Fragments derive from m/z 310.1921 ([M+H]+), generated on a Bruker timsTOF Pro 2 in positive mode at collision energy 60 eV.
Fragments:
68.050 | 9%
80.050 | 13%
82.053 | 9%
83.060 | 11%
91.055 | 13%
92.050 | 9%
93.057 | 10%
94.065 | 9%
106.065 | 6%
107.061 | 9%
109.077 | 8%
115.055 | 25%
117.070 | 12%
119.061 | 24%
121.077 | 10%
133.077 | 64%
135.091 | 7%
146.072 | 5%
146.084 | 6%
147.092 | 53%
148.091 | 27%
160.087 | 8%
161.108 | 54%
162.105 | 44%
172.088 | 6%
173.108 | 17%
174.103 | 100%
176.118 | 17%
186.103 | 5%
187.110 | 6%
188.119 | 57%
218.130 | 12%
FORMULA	C19H23N3O
SMILES	C1CN(c2cc(C)nc(C3CC3)n2)C(Cc2ccccc2)CO1
